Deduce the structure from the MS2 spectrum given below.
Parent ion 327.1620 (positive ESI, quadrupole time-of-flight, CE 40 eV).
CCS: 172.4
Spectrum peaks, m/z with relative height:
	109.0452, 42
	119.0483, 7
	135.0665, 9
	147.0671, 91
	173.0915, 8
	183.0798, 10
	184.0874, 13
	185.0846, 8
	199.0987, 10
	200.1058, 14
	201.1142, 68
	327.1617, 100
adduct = [M+H]+
neutral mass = 326.1543
precursor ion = C18H20FN4O+
fragments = 184.0874 C11H10N3+; 135.0665 C6H7N4+; 109.0452 C7H6F+
diagnostic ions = 109.0452 = fluorobenzyl
formula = C18H19FN4O
rdbe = 11
groups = alcohol, aniline nitrogen, benzene ring, pyrrolidine, pyrimidine, aryl fluoride
smiles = OCC1(Cc2ccc(F)cc2)CCN(c2ncnc3[nH]ccc23)C1
